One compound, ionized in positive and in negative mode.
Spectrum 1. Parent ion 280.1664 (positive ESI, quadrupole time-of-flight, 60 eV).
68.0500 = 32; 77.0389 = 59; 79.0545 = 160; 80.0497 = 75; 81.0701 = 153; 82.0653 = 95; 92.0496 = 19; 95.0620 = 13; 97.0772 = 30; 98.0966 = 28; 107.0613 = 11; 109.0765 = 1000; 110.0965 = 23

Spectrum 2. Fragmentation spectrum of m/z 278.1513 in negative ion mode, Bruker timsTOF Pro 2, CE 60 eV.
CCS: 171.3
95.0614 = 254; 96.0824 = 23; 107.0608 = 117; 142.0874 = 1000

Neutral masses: 279.1591 from 280.1664 as [M+H]+, 279.1586 from 278.1513 as [M-H]-.
FORMULA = C14H21N3O3
FRAGMENTS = from the [M-H]- precursor, 142.0874 C7H12NO2-, 107.0608 C6H7N2-, 95.0614 C5H7N2-
SMILES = Cc1cc(C)n(CC(=O)NC2(C(=O)O)CCCCC2)n1
